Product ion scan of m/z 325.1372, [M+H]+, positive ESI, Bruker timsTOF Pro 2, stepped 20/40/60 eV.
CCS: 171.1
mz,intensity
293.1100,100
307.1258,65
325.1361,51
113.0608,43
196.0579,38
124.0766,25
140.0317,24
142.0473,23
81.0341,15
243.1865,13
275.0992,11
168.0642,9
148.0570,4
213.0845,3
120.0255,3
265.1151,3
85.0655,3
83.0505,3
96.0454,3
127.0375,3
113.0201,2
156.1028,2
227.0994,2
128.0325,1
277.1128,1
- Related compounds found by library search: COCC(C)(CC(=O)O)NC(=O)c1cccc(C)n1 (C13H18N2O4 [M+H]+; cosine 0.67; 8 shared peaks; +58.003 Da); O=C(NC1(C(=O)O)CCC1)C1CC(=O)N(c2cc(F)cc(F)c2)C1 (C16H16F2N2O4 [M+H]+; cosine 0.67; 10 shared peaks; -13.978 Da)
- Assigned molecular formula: C16H18F2N2O3
- Which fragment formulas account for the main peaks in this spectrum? 307.1258 C16H17F2N2O2+, 293.1100 C15H15F2N2O2+, 196.0579 C10H8F2NO+, 140.0317 C7H4F2N+, 113.0608 C6H9O2+
- In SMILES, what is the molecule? COCC1(C(=O)NC2CCN(c3c(F)cccc3F)C2=O)CC1
